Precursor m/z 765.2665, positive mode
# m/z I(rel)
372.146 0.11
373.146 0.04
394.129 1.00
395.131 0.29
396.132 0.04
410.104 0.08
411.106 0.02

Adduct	[2M+Na]+
Formula	C21H17N5O2
Rdbe	16
Instrument	Bruker timsTOF Pro 2
Collision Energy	20 eV
Ccs	284.9
